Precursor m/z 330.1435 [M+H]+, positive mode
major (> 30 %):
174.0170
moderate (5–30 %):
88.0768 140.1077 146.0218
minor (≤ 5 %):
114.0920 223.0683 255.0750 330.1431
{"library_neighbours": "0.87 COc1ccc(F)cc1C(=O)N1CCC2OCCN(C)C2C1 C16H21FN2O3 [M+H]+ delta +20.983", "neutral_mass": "329.1351", "candidate_formulas": "C18H20FN3S (+0.1 ppm), C12H19F4N3O3 (-0.1 ppm), C15H18F3N3O2 (+3.4 ppm), C11H25Cl2N5O2 (-7.0 ppm); 47 CHNOPSFCl formulas within 10 ppm", "formula": "C15H18F3N3O2", "precursor_ion": "C15H19F3N3O2+", "smiles": "CN1CCOC2CCN(C(=O)c3cccnc3C(F)(F)F)CC21", "instrument": "Bruker timsTOF Pro 2", "collision_energy": "40 eV", "ccs": "171.6"}
